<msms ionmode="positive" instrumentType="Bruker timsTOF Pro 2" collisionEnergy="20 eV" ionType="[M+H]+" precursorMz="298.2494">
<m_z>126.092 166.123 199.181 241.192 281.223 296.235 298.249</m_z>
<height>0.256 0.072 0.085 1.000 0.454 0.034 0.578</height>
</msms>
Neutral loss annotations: H3N (ammonia) to 281.223. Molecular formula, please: C16H31N3O2. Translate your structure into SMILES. CC1CN(CC2CCCN2C(=O)CC(C)(C)N)CC(C)O1.
